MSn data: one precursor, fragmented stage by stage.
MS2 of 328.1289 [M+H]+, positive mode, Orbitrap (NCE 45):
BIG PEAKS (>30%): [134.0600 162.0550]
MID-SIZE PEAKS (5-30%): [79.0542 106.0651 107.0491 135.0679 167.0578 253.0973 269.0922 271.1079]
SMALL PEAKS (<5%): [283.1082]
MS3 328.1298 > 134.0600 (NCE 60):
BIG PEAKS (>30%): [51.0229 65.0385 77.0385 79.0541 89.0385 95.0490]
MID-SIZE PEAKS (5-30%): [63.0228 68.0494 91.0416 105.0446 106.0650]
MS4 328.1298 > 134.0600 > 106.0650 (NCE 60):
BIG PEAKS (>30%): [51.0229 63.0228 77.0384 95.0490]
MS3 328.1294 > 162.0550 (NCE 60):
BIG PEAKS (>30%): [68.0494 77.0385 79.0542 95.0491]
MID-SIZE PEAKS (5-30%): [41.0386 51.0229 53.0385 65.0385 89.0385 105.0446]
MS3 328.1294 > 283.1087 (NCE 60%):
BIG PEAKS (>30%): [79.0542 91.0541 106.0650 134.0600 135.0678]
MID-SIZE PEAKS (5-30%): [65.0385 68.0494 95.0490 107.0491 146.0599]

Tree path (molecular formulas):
C17H18N3O4+ -(C9H10N2O3)-> C8H8NO+ -(CO)-> C7H8N+
C17H18N3O4+ -(C8H10N2O2)-> C9H8NO2+
C17H18N3O4+ -(CH3NO)-> C16H15N2O3+
Deduce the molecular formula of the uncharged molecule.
C17H17N3O4
SMILES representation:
NC(=O)COc1ccc(NC(=O)c2cc(C3CC3)[nH]c(=O)c2)cc1
